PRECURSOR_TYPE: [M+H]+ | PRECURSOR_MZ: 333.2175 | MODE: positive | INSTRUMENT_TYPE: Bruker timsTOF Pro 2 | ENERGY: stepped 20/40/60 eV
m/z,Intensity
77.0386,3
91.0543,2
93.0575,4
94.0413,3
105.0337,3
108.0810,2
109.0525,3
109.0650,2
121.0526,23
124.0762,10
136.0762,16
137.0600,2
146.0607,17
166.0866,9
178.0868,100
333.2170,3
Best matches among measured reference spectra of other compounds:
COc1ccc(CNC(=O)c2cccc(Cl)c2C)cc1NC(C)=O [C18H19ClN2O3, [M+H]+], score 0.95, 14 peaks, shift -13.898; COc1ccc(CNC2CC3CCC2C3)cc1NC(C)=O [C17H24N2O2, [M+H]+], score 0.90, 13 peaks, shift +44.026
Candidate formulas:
C19H28N2O3 (+0.7 ppm), C12H28N8OS (-1.4 ppm), C19H28F4 (-7.5 ppm); 17 CHNOPSFCl formulas within 10 ppm
Best-fit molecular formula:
C19H28N2O3
What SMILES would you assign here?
COc1ccc(CNC(=O)CC2CCCCCC2)cc1NC(C)=O
